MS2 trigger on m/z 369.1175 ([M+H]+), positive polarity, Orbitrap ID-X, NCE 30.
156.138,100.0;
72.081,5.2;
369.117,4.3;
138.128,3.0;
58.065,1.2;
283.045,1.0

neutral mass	368.1099
formula	C17H25BrN2O2
smiles	Cc1cc(NC(=O)C(C)N2CCCC(C(C)O)C2)ccc1Br
